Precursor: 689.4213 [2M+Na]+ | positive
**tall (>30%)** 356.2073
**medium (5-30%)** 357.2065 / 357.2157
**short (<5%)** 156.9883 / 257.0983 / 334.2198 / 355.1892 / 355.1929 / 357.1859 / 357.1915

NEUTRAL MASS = 333.2165
FORMULA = C17H27N5O2
INSTRUMENT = Bruker timsTOF Pro 2
COLLISION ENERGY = stepped 20/40/60 eV
CCS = 268.7
